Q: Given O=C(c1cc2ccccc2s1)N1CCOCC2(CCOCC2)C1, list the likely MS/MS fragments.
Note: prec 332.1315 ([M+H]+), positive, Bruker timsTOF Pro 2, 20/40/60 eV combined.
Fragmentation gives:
+++ (> 30 %): 161.0061
++ (5–30 %): 89.0392 / 133.0110 / 332.1324
